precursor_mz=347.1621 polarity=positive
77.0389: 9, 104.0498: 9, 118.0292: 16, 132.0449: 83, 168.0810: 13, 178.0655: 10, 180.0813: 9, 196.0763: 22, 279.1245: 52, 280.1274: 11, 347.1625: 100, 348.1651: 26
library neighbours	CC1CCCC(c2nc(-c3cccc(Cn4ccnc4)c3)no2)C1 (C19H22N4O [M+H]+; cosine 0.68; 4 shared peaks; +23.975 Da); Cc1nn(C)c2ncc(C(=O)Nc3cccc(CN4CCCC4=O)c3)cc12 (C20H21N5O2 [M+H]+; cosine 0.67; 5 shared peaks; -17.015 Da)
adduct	[M+H]+
neutral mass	346.1542
formula	C19H18N6O
fragments	279.1245 C16H15N4O+, 132.0449 C8H6NO+, 118.0292 C7H4NO+, 104.0498 C7H6N+, 77.0389 C6H5+
name	1-ethyl-N-{3-[(1H-imidazol-1-yl)methyl]phenyl}-1H-1,2,3-benzotriazole-5-carboxamide
smiles	CCn1nnc2cc(C(=O)Nc3cccc(Cn4ccnc4)c3)ccc21
instrument	Bruker timsTOF Pro 2
collision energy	20/40/60 eV combined
ccs	183.9
